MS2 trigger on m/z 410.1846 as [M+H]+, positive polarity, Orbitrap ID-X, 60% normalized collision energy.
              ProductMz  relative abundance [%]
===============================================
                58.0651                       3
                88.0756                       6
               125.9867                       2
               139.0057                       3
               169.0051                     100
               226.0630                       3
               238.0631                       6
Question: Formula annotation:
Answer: C20H28ClN3O4
Question: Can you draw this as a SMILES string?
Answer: COCCN1CCC(N2CCCN(C(=O)c3cc(Cl)ccc3OC)CC2)C1=O
Question: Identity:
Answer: 3-[4-(5-CHLORO-2-METHOXYBENZOYL)-1,4-DIAZEPAN-1-YL]-1-(2-METHOXYETHYL)PYRROLIDIN-2-ONE
